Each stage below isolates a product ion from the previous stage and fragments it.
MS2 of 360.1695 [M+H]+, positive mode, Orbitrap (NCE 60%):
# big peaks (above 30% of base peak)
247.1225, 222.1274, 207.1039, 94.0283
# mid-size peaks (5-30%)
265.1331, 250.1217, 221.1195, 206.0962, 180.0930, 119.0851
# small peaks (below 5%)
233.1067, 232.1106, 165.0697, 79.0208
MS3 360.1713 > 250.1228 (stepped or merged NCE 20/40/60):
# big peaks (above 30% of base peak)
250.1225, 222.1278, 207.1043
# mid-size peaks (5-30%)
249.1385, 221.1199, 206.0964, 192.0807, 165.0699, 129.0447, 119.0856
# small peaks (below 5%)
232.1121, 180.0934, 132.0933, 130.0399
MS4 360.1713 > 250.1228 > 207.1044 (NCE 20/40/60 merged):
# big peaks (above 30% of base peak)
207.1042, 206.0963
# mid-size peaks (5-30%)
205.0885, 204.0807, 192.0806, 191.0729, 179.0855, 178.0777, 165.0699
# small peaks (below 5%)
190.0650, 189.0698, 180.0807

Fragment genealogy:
C22H22N3O2+ -(C5H6N2O)-> C17H16NO+ -(C2H3O)-> C15H13N+
Question: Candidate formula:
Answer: C22H21N3O2
Question: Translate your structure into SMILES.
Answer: Cc1cc2c(cc1C)CN(c1cccc(C(=O)NN=Cc3ccco3)c1)C2
